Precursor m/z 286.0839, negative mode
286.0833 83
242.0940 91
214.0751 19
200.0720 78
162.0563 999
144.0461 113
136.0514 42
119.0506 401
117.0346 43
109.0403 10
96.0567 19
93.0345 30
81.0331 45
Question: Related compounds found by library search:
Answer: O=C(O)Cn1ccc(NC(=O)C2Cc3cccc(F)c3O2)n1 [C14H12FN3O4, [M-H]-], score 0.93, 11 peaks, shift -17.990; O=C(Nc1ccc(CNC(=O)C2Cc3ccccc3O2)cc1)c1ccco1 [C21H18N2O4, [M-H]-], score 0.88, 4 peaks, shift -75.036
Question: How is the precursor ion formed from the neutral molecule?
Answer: [M-H]-
Question: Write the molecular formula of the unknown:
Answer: C14H13N3O4
Question: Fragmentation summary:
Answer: 242.0940 C13H12N3O2-; 162.0563 C9H8NO2-; 144.0461 C9H6NO-; 119.0506 C8H7O-; 117.0346 C8H5O-
Question: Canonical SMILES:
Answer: n1(CC(=O)O)ccc(NC(=O)C2Cc3ccccc3O2)n1
Question: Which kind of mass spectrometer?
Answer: Bruker timsTOF Pro 2
Question: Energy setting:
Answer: 20/40/60 eV combined
Question: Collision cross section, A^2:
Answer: 177.7
